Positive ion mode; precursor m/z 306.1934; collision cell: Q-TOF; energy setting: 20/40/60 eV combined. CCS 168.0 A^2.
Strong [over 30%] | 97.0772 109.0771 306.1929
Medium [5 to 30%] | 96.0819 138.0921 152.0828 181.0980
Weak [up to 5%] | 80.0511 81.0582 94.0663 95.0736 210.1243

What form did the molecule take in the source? [M+H]+. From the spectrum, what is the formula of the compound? C15H23N5O2. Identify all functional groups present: urea, pyrazole. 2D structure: n1[nH]c(C)c(CNC(=O)NC(CC)c2c(C)noc2C)c1C.
